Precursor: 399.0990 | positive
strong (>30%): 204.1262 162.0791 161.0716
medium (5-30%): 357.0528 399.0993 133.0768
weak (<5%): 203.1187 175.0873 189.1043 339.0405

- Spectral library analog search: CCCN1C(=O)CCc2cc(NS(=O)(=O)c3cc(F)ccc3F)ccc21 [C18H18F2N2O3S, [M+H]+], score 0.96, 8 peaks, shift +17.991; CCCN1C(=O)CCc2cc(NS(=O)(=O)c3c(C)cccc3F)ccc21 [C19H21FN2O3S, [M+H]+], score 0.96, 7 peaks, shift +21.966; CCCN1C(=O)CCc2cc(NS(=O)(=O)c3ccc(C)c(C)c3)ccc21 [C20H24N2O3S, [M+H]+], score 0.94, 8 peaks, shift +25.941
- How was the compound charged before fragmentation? [M+H]+
- Mass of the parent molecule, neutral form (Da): 398.0912
- Which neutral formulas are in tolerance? C18H17F3N2O3S (+1.3 ppm), C10H24FN2O9PS (-1.7 ppm), C15H25Cl2N2O4P (-3.0 ppm), C19H10F4N6 (+3.6 ppm), C18H15ClN6O3 (+5.8 ppm); 215 CHNOPSFCl formulas within 10 ppm
- Which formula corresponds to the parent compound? C18H17F3N2O3S
- How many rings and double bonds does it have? 10
- Contained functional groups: lactam; aniline nitrogen; sulfonamide; benzene ring; aryl fluoride
- Assigned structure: CCCN1C(=O)CCc2cc(NS(=O)(=O)c3c(F)cc(F)cc3F)ccc21
- Instrument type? Bruker timsTOF Pro 2
- Energy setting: 40 eV
- CCS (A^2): 192.1
